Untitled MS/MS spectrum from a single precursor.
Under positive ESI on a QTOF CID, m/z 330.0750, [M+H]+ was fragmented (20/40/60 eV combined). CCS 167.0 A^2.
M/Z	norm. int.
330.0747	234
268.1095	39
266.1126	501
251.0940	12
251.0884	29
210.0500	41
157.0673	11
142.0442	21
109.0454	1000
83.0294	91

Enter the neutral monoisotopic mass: 329.0668
Precursor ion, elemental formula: C13H17FN3O2S2+
Which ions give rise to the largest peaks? 109.0454 C7H6F+
Can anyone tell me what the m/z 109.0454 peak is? C7H6F+
What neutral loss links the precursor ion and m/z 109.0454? C6H11N3O2S2
Key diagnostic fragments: 109.0454 = fluorobenzyl
Which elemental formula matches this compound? C13H16FN3O2S2
Equivalents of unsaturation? 7
Substructures: aniline nitrogen; sulfonamide; benzene ring; aryl fluoride
Canonical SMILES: C(c1cccc(F)c1)S(=O)(=O)Nc1nnc(C(C)(C)C)s1
